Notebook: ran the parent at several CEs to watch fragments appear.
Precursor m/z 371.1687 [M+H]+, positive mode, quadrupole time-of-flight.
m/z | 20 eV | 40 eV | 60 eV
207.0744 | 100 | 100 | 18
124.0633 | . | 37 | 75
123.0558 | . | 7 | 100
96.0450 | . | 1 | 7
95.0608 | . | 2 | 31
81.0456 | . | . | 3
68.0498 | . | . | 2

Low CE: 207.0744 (C8H10F3N2O+) most intense. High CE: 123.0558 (C6H7N2O+) most intense.
FRAGMENTS: 207.0744 C8H10F3N2O+, 124.0633 C6H8N2O+, 123.0558 C6H7N2O+, 95.0608 C5H7N2+
FORMULA: C17H21F3N4O2
SMILES: Cc1nn(C)c(OCC(F)(F)F)c1CN1CCC(Oc2cccnc2)C1
